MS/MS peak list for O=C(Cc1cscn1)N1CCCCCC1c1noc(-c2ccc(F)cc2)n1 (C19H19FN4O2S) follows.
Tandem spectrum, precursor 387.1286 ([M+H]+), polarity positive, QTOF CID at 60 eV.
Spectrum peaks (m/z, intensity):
70.9957	6
81.0707	3
95.0298	6
98.0064	37
98.0970	100
123.0251	9
Collision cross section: 194.7
